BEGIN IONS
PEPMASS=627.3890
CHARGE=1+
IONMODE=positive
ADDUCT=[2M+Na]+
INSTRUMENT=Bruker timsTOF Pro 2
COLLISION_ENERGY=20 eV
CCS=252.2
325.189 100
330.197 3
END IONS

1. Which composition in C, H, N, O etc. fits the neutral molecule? C18H26N2O2
